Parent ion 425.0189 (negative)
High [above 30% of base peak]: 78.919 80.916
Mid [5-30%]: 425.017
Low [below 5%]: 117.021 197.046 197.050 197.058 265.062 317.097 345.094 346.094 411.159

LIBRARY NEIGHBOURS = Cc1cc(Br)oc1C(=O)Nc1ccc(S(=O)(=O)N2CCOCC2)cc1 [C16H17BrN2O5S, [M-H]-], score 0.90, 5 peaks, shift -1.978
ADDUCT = [M-H]-
NEUTRAL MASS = 426.0249
FORMULA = C17H19BrN2O4S
FRAGMENTS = 317.097 C16H17N2O3S-; 78.919 Br-
GROUPS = amide, sulfonamide, benzene ring, piperidine, furan, aryl bromide
SMILES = Cc1cc(Br)oc1C(=O)Nc1ccc(S(=O)(=O)N2CCCCC2)cc1
INSTRUMENT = Bruker timsTOF Pro 2
COLLISION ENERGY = 40 eV
CCS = 198.1
